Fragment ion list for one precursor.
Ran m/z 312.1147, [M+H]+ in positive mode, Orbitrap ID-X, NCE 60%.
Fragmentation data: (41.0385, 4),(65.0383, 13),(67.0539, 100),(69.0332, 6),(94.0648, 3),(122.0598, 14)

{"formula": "C17H14FN3O2", "rdbe": "12", "smiles": "O=c1ccc(-c2ccccc2F)nn1Cc1ncc(C2CC2)o1", "name": "2-[(5-cyclopropyl-1,3-oxazol-2-yl)methyl]-6-(2-fluorophenyl)-2,3-dihydropyridazin-3-one"}
